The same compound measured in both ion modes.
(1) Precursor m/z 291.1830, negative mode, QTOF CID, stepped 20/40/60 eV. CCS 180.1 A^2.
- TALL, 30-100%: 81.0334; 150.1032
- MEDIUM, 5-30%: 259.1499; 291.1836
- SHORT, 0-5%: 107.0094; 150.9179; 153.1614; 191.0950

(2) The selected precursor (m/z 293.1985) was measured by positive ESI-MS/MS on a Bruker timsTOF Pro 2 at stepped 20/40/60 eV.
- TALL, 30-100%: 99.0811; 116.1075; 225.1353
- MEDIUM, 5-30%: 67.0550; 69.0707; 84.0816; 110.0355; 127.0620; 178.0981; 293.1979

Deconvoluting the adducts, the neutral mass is 292.1903 from 291.1830 as [M-H]-, 292.1912 from 293.1985 as [M+H]+.
FORMULA: C15H24N4O2
FRAGMENTS: from the [M+H]+ precursor, 225.1353 C10H17N4O2+, 116.1075 C6H14NO+, 110.0355 C4H4N3O+, 99.0811 C6H11O+, 84.0816 C5H10N+
SMILES: COCC1(NC(=O)Nc2cnn(C(C)C3CC3)c2)CCC1
